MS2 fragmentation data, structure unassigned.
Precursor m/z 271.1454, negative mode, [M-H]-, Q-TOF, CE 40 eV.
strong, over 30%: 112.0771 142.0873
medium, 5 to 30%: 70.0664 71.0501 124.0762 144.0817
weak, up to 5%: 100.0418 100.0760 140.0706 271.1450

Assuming [M-H]-, what neutral mass results? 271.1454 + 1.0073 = 272.1527 Da.
Candidate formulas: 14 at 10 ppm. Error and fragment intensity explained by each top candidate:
C7H22FN6O2P +0.3 ppm, 91%
C16H20N2O2 +0.7 ppm, 99%
C13H21FN2O3 -3.5 ppm, 96%
C9H17FN8O +6.4 ppm, 99%
Candidate C16H20N2O2 preferred (+0.7 ppm, RDBE 8); candidates such as C9H17FN8O achieve the same coverage only with more heteroatom kinds.
Subformula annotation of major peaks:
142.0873 C7H12NO2-, loss of C9H7N
124.0762 C7H10NO-, loss of C9H9NO
112.0771 C6H10NO-, loss of C10H9NO
71.0501 C4H7O-, loss of C12H12N2O
70.0664 C4H8N-, loss of C12H11NO2
Pieces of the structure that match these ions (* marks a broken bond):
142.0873 *CC(=O)NC1CCCOC1
71.0501 *CCCOC*
The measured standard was 3-(1H-indol-3-yl)-N-(oxan-3-yl)propanamide (C16H20N2O2), SMILES O=C(CCc1c[nH]c2ccccc12)NC1CCCOC1.
Similar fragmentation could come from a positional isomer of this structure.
